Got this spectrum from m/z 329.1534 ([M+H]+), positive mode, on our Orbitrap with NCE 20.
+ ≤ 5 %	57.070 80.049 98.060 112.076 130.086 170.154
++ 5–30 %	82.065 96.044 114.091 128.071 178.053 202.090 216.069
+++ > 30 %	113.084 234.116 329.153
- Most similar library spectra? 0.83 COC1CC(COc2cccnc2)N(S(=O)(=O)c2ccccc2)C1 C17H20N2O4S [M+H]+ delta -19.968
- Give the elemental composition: C15H24N2O4S
- What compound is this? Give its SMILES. COC1CC(COc2cccnc2)N(S(=O)(=O)CC(C)C)C1
